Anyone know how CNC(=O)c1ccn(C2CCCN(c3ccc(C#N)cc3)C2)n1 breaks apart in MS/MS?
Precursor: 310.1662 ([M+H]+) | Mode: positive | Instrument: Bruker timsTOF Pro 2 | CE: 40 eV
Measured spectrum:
<pre>
102.0347 | 5
129.0454 | 22
131.0611 | 10
143.0617 | 12
155.0609 | 5
157.0766 | 33
183.0926 | 19
185.1083 | 100
</pre>
CCS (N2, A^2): 177.9
